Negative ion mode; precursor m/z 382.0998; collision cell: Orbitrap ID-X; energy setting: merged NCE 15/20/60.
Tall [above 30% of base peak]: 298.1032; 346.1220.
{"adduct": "[M+Cl]-", "formula": "C17H21N3O3S", "groups": "amide; sulfone; benzene ring; pyrazole", "smiles": "CS(=O)(=O)C1CCCN(C(=O)c2cnn(-c3ccccc3)c2)CC1", "name": "4-methanesulfonyl-1-(1-phenyl-1H-pyrazole-4-carbonyl)azepane"}
